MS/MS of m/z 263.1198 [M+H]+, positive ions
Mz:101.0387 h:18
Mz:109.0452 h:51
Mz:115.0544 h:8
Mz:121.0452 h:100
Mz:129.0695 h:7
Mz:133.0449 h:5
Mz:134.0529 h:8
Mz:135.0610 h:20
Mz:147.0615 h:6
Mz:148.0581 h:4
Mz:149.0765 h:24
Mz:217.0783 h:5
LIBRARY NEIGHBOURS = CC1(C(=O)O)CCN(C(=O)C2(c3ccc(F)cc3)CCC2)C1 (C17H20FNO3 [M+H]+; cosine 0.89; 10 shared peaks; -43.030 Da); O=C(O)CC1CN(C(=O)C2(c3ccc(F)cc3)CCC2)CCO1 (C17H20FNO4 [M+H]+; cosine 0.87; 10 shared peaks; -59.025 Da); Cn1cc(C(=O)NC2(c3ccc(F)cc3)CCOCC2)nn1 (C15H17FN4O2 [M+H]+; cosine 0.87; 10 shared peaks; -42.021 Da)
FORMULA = C14H15FN2O2
PRECURSOR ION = C14H16FN2O2+
FRAGMENTS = 149.0765 C10H10F+, 121.0452 C8H6F+, 109.0452 C7H6F+
DIAGNOSTIC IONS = 109.0452 = fluorobenzyl
SMILES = OCCc1noc(C2(c3cccc(F)c3)CCC2)n1
INSTRUMENT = Bruker timsTOF Pro 2
COLLISION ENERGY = 40 eV
CCS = 155.3
